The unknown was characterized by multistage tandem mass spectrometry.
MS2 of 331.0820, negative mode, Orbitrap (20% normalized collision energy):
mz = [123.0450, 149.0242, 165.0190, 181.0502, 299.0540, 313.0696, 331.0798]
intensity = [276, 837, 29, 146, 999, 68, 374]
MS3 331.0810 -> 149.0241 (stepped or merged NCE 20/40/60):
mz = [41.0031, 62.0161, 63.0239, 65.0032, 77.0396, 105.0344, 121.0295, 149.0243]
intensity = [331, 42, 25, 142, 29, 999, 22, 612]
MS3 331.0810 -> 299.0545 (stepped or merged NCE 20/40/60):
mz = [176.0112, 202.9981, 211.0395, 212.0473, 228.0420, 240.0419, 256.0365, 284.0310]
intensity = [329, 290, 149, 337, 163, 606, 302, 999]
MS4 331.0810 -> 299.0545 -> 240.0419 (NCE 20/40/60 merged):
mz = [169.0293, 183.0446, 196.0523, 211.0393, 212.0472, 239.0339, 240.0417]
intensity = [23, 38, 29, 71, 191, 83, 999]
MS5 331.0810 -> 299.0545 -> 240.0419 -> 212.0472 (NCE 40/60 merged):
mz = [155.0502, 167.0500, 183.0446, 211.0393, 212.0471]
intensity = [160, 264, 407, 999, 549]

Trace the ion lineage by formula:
C17H15O7- -(C9H10O4)-> C8H5O3-
C17H15O7- -(CH4O)-> C16H11O6- -(C2H3O2)-> C14H8O4- -(CO)-> C13H8O3-
adduct	[M-H]-
formula	C17H16O7
class	Benzenoids > Benzene and substituted derivatives > Benzophenones
np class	Polyketides > Aromatic polyketides > Benzophenones
smiles	COC(=O)c1cc(OC)cc(O)c1C(=O)c1c(O)cc(C)cc1O
name	Isosulochrin
